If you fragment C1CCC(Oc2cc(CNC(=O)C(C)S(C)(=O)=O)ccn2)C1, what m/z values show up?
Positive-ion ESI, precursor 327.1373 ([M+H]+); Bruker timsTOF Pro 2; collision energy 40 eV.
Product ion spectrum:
m/z:108.045, rel:6; m/z:122.060, rel:7; m/z:123.056, rel:100; m/z:125.071, rel:15; m/z:150.055, rel:5; m/z:179.082, rel:7; m/z:180.090, rel:38; m/z:259.075, rel:15
Collision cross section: 174.6
